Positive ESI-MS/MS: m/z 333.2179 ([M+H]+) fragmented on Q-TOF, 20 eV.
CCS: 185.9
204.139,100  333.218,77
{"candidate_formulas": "C19H28N2O3 (+1.9 ppm), C17H25FN6 (-5.6 ppm), C19H31ClF2 (+7.2 ppm), C16H32N2O3S (-8.2 ppm); 19 CHNOPSFCl formulas within 10 ppm", "formula": "C19H28N2O3", "fragments": "204.139 C13H18NO+", "smiles": "CC(C(=O)NCC1CCCO1)N1CCOC(Cc2ccccc2)C1"}
